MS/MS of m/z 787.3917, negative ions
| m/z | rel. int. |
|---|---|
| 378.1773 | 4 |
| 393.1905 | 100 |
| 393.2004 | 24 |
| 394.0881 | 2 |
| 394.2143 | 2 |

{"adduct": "[2M-H]-", "neutral_mass": "394.2005", "formula": "C22H26N4O3", "instrument": "Bruker timsTOF Pro 2", "collision_energy": "20/40/60 eV combined", "ccs": "276.2"}
